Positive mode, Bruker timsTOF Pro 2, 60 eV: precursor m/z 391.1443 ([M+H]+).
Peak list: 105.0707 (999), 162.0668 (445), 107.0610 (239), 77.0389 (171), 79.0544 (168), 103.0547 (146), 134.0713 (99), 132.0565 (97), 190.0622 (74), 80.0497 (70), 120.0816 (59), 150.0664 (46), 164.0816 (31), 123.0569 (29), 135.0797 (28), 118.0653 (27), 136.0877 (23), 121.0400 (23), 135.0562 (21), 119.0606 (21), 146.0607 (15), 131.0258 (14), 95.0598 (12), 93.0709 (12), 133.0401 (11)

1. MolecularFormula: C18H22N4O4S
2. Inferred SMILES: Cc1ccccc1CNC(=O)Cn1cnc2c(c1=O)CCN(S(C)(=O)=O)C2
